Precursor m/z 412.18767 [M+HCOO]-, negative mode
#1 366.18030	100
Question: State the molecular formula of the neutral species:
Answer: C21H25N3O3
Question: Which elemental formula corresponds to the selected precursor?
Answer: C22H26N3O5-
Question: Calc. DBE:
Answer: 11
Question: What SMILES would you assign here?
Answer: c1cccn1CC1(CC(=O)Nc2ccc3c(c2)OCC(=O)N3)CCCCC1
Question: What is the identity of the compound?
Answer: N-(3-oxo-3,4-dihydro-2H-1,4-benzoxazin-7-yl)-2-[1-(1H-pyrrol-1-ylmethyl)cyclohexyl]acetamide
Question: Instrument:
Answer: Orbitrap ID-X
Question: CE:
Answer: NCE 15
